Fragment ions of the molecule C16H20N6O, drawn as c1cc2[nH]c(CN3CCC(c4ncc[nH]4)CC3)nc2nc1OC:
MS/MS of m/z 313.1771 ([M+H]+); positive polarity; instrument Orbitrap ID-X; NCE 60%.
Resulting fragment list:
**low (≤ 5 %)** 80.0127; 82.0647 [C5H8N+]; 121.0391
**mid (5–30 %)** 69.0443 [C3H5N2+]; 121.0755 [C7H9N2+]; 134.0708 [C7H8N3+]; 135.0912 [C8H11N2+]; 150.1021 [C8H12N3+]; 164.1179 [C9H14N3+]
**high (> 30 %)** 96.0803 [C6H10N+]; 152.1177 [C8H14N3+]; 162.0657 [C8H8N3O+]
